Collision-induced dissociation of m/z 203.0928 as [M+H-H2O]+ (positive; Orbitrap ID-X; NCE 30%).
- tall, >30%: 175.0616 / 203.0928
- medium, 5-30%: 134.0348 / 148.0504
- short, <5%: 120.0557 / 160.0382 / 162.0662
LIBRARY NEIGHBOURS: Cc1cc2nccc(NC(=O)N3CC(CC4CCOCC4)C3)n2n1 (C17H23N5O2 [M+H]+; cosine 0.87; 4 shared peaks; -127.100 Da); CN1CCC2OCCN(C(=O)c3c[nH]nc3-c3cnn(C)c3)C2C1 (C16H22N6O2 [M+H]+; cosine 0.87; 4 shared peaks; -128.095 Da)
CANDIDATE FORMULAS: C10H12N4O2 (+0.3 ppm), C10H20OS2 (+2.4 ppm), C5H13ClN8 (+4.2 ppm), C7H13FN4O3 (-4.9 ppm)
FORMULA: C10H12N4O2
GROUPS: carboxylic acid; pyrazole
SMILES: CCn1cc(C(=O)O)c(-c2cnn(C)c2)n1
